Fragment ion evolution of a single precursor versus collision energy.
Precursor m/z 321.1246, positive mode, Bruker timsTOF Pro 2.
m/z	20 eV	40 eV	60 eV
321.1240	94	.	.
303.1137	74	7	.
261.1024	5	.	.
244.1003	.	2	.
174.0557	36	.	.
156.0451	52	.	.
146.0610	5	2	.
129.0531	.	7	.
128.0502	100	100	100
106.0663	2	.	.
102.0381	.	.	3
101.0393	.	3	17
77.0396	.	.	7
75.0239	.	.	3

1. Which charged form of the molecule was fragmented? [M+H]+
2. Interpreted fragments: 303.1137 C19H15N2O2+, 174.0557 C10H8NO2+, 156.0451 C10H6NO+, 128.0502 C9H6N+, 101.0393 C8H5+
3. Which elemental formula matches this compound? C19H16N2O3
4. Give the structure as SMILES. N(C(=O)c1nccc2ccccc12)c1ccc(CCC(=O)O)cc1
5. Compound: 3-[4-(isoquinoline-1-amido)phenyl]propanoic acid
